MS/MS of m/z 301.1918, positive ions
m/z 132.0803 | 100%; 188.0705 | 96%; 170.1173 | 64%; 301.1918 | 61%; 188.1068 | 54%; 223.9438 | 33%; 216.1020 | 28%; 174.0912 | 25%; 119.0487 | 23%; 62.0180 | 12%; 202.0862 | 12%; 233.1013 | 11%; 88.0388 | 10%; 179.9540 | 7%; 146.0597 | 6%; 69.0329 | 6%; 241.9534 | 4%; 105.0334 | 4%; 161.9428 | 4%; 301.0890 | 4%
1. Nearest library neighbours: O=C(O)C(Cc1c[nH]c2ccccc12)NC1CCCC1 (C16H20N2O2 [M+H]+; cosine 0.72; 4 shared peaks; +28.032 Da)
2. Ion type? [M+H]+
3. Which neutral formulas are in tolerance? C15H25FN2O3 (-1.3 ppm), C18H24N2O2 (+2.5 ppm), C16H29O3P (-3.0 ppm); 11 CHNOPSFCl formulas within 5 ppm
4. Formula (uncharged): C18H24N2O2
5. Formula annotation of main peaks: 188.0705 C11H10NO2+; 170.1173 C9H16NO2+; 132.0803 C9H10N+
6. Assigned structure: O=C(O)C(Cc1c[nH]c2ccccc12)NCC1CCCCC1
7. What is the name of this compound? N-(cyclohexylmethyl)tryptophan
8. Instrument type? Orbitrap ID-X
9. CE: NCE 20%
